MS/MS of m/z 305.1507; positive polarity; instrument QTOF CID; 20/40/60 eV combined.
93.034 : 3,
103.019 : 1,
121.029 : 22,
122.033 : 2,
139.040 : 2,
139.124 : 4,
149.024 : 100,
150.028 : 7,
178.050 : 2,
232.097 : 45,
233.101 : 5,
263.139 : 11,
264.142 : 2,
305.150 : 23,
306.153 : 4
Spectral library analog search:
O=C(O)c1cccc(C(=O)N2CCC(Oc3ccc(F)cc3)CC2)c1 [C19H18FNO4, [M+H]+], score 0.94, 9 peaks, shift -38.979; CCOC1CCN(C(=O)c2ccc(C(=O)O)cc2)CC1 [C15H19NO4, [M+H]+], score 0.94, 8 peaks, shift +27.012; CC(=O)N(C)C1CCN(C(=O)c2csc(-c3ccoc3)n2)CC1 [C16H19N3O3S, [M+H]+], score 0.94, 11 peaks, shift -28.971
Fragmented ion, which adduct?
[M+H]+
Neutral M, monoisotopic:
304.1423
Formulas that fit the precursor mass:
C9H17F5N6 (-0.2 ppm), C15H25ClO4 (-2.3 ppm), C16H20N2O4 (+3.7 ppm), C16H21ClN4 (-6.7 ppm), C13H21F5O2 (-9.0 ppm); 31 CHNOPSFCl formulas within 10 ppm
Which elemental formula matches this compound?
C16H20N2O4
Formula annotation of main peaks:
263.139 C14H19N2O3+, 232.097 C13H14NO3+, 149.024 C8H5O3+, 139.124 C8H15N2+, 121.029 C7H5O2+
Neutral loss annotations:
C2H2O (ketene) to 263.139
Groups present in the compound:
carboxylic acid; amide; benzene ring; piperidine
Which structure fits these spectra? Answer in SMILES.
C(=O)(c1ccc(C(=O)O)cc1)N1CCC(N(C)C(C)=O)CC1
